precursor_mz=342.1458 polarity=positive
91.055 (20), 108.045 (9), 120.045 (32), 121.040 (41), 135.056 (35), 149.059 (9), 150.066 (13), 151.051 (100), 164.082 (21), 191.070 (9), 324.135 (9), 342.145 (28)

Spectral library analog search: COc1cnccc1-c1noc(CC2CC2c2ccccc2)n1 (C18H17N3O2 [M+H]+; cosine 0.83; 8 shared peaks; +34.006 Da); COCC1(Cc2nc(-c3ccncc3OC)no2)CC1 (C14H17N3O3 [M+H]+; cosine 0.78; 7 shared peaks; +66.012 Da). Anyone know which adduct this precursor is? [M+H]+. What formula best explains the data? C18H19N3O4. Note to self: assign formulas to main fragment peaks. 324.135 C18H18N3O3+; 164.082 C8H10N3O+; 150.066 C7H8N3O+; 108.045 C6H6NO+; 91.055 C7H7+. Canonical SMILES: C(OCC(O)Cc1nc(-c2ccncc2OC)no1)c1ccccc1. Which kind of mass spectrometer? Bruker timsTOF Pro 2. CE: 40 eV. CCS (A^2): 180.0.
